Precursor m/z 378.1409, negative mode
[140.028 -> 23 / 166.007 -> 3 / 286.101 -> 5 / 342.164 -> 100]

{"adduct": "[M+Cl]-", "formula": "C19H25N3OS", "fragments": "342.164 C19H24N3OS-", "neutral_losses": "ClH (hydrogen chloride) to 342.164", "smiles": "CCC(C(=O)Nc1c2c(nn1C(C)(C)C)CSC2)c1ccccc1", "instrument": "Orbitrap ID-X", "collision_energy": "merged NCE 15/20/60"}
